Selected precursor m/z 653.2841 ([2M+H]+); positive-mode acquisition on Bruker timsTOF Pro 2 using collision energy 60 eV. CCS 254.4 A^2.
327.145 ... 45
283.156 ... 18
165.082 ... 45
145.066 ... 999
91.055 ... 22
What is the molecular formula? C17H18N4O3. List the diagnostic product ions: 91.055 = benzyl/tropylium. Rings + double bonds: 11. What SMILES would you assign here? Cc1nnc2n1CC(C(=O)O)N(C(=O)c1cccc3c1CCC3)C2. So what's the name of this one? 7-(2,3-dihydro-1H-indene-4-carbonyl)-3-methyl-5H,6H,7H,8H-[1,2,4]triazolo[4,3-a]pyrazine-6-carboxylic acid.
